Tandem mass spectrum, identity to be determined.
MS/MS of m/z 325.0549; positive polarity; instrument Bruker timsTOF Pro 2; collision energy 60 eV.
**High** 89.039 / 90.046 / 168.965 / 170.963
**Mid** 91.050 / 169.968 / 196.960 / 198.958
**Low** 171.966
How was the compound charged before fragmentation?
[M+H]+
Neutral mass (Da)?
324.0473
Which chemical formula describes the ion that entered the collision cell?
C14H18BrN2O2+
Major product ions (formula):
168.965 C7H6Br+; 90.046 C7H6+; 89.039 C7H5+
Precursor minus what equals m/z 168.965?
C7H12N2O2
So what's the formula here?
C14H17BrN2O2
Structure, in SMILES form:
Cc1c(Br)cccc1C(=O)N(C)C1CCN(C)C1=O
